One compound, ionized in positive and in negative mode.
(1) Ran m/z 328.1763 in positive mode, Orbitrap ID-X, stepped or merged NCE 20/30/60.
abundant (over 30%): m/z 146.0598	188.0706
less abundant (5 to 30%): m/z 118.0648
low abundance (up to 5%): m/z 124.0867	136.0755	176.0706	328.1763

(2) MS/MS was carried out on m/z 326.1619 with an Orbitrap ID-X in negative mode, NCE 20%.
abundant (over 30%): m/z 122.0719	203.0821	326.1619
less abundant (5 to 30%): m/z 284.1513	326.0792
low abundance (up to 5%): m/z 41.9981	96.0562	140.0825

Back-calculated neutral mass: 327.1690 from 328.1763 as [M+H]+; 327.1692 from 326.1619 as [M-H]-.
FORMULA	C17H21N5O2
FRAGMENTS	from the [M-H]- precursor, 284.1513 C15H18N5O-; 203.0821 C11H11N2O2-; 122.0719 C6H8N3-
SMILES	CCc1nc(C(C)NC(=O)c2ccc3c(c2)CCN3C(C)=O)n[nH]1
NAME	1-acetyl-N-[1-(5-ethyl-1H-1,2,4-triazol-3-yl)ethyl]-2,3-dihydro-1H-indole-5-carboxamide
